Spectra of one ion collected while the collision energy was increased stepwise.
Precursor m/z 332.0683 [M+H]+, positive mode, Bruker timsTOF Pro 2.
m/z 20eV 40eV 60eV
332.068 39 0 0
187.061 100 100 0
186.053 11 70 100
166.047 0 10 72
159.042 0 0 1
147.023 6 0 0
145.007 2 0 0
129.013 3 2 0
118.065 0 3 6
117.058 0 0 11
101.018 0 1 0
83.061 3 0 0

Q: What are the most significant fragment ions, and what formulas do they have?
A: 186.053 C9H7F3N+
Q: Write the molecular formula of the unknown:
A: C13H12F3N3O2S
Q: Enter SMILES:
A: Cn1cnc(S(=O)(=O)N2CCc3c2cccc3C(F)(F)F)c1
